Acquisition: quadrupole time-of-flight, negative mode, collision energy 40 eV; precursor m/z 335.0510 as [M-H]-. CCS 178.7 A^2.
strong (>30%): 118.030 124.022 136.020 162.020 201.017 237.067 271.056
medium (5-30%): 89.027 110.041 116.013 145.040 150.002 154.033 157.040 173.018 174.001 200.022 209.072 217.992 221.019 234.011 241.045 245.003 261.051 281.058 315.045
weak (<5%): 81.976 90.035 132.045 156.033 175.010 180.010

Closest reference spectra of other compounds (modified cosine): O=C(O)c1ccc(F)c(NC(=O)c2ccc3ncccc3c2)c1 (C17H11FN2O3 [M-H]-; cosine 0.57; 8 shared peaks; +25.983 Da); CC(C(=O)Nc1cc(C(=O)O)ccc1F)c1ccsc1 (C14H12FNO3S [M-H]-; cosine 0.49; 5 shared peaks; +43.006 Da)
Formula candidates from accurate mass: C15H13FN2O4S (+0.8 ppm), C10H16F3O7P (-0.9 ppm), C14H11F2N4O2P (-1.5 ppm), C10H14ClFN6O2S (+3.4 ppm); 114 CHNOPSFCl formulas within 10 ppm
Which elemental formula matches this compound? C15H13FN2O4S
Assign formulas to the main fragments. 162.020 C8H4NO3-; 124.022 C6H6NS-; 118.030 C7H4NO-
Structure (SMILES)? c1cc(F)c(NC(=O)c2cnc(C3CCCO3)s2)cc1C(=O)O
